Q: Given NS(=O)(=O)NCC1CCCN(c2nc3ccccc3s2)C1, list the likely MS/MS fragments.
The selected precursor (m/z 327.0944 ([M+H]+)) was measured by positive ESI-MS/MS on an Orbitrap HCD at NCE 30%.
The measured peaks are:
310.0686	25	C13H16N3O2S2+
248.1219	100	C13H18N3S+
246.1064	7	C13H16N3S+
231.0955	25	C13H15N2S+
229.0798	10	C13H13N2S+
217.0798	23	C12H13N2S+
177.0484	3	C9H9N2S+
163.0328	2	C8H7N2S+
96.0808	3	C6H10N+
